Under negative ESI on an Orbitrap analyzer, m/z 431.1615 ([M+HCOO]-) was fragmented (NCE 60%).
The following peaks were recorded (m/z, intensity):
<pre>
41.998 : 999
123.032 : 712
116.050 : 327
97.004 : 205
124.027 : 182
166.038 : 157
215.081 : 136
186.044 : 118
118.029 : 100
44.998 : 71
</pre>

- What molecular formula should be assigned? C21H23FN2O4
- SMILES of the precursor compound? CC(NC(=O)C(Cc1ccccc1)NC(=O)OCc1ccccc1)C(=O)CF
